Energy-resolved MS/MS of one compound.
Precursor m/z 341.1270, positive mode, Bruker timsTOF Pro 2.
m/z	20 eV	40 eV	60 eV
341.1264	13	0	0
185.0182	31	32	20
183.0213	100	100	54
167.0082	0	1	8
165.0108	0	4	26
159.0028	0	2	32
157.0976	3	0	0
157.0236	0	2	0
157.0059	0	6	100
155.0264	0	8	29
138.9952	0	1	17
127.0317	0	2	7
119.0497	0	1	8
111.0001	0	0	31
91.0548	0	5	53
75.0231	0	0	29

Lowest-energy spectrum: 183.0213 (C9H8ClO2+) on top. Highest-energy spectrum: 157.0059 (C7H6ClO2+) on top.
Q: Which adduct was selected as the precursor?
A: [M+H]+
Q: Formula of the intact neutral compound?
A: C16H21ClN2O4
Q: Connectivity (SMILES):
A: c1(CN(CC(N)=O)CC2CCCO2)cc(Cl)c2c(c1)OCCO2
Q: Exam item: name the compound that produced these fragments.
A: 2-{[(8-chloro-2,3-dihydro-1,4-benzodioxin-6-yl)methyl][(oxolan-2-yl)methyl]amino}acetamide
